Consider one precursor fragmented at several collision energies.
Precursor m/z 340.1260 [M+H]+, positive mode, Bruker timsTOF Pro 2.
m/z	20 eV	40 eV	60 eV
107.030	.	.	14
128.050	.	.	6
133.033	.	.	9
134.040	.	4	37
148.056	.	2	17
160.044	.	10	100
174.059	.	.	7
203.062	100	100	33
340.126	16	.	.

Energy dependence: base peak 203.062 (C11H8FN2O+) at low CE -> 160.044 (C9H5FN2+) at high CE.
FORMULA	C19H15F2N3O
NAME	5-fluoro-1-[1-(4-fluorophenyl)-5-methyl-1H-pyrazole-3-carbonyl]-2,3-dihydro-1H-indole
SMILES	N1(C(=O)c2cc(C)n(-c3ccc(F)cc3)n2)CCc2cc(F)ccc21
